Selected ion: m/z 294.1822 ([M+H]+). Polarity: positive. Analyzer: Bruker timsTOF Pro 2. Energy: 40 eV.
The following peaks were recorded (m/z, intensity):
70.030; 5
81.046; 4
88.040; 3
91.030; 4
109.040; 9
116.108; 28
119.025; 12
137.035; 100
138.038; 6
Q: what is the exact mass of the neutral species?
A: 293.1739
Q: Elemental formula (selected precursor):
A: C15H24N3O3+
Q: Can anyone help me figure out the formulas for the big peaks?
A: 137.035 C6H5N2O2+; 119.025 C6H3N2O+; 116.108 C6H14NO+
Q: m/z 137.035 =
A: C6H5N2O2+
Q: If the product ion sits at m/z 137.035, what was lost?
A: C9H19NO
Q: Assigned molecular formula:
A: C15H23N3O3
Q: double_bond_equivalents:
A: 6
Q: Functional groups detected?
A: urea; pyridine; morpholine
Q: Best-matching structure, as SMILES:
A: O(c1ncccc1NC(=O)N1CCOCC1CC)C(C)C
